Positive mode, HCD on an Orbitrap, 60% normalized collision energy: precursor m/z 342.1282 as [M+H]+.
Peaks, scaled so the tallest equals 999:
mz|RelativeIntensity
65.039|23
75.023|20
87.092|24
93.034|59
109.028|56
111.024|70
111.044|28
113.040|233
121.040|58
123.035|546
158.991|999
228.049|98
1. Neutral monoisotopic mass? 341.1209
2. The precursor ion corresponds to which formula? C15H21FN3O3S+
3. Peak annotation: 228.049 C10H11FNO2S+, 158.991 C6H4FO2S+, 121.040 C6H5N2O+, 93.034 C6H5O+
4. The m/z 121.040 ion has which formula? C6H5N2O+
5. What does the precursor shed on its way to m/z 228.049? C5H10N2O
6. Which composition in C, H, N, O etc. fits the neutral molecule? C15H20FN3O3S
7. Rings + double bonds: 7
8. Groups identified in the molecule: amide, secondary amine, sulfonamide, benzene ring, piperazine, pyrrolidine, aryl fluoride
9. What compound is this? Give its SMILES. O=C(C1CCCN1S(=O)(=O)c1ccccc1F)N1CCNCC1
